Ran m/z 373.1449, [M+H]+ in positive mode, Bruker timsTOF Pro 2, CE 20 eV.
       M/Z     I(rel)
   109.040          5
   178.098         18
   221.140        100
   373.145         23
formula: C17H20N6O2S
fragments: 221.140 C11H17N4O+; 178.098 C9H12N3O+; 109.040 C5H5N2O+
groups: amide, tertiary amine, piperidine, thiophene, pyrazole
smiles: Cn1cc(C(=O)NC2CCN(Cc3nc(-c4ccsc4)no3)CC2)cn1
name: 1-methyl-N-(1-{[3-(thiophen-3-yl)-1,2,4-oxadiazol-5-yl]methyl}piperidin-4-yl)-1H-pyrazole-4-carboxamide
